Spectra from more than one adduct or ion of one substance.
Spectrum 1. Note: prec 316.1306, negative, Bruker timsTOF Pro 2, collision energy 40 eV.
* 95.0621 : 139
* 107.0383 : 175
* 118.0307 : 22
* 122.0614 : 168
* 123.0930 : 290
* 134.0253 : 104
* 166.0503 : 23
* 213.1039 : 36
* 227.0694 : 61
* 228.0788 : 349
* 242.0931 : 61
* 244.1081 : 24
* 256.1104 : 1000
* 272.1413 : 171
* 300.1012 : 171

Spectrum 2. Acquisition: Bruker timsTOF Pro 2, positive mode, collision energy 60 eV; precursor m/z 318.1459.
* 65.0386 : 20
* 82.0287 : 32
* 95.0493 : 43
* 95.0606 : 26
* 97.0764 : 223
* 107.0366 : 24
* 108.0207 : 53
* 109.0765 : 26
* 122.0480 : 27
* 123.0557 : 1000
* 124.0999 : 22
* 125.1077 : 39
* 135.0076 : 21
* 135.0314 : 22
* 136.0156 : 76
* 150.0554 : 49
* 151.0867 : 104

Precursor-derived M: 317.1379 from 316.1306 as [M-H]-; 317.1386 from 318.1459 as [M+H]+.
1. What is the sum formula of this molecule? C16H19N3O4
2. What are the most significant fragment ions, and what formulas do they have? from the [M-H]- precursor, 300.1012 C15H14N3O4-; 256.1104 C14H14N3O2-; 228.0788 C12H10N3O2-; 123.0930 C7H11N2-; 107.0383 C6H5NO-
3. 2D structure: CCn1nc(C)c(C(=O)Nc2ccc(C(=O)O)c(OC)c2)c1C
